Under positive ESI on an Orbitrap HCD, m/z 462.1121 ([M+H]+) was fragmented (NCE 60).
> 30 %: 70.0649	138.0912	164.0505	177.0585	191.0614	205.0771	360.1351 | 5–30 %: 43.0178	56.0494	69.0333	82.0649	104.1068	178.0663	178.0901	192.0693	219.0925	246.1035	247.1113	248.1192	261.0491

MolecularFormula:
C21H20FN3O6S
Assigned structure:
Cc1oc(=O)oc1CN1CCN(c2cc3c(cc2F)c(=O)c(C(=O)O)c2n3C(C)S2)CC1
Name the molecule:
Prulifloxacin
